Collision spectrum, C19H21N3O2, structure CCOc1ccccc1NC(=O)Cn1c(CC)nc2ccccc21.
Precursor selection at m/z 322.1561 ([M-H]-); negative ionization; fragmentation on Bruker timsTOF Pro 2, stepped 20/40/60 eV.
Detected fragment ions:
107.037 9 C6H5NO-
134.025 48 C7H4NO2-
143.062 45 C9H7N2-
144.069 37 C9H8N2-
145.077 17 C9H9N2-
157.079 9 C10H9N2-
159.093 21 C10H11N2-
185.071 49 C11H9N2O-
294.125 15 C17H16N3O2-
294.134 3
322.157 100 C19H20N3O2-
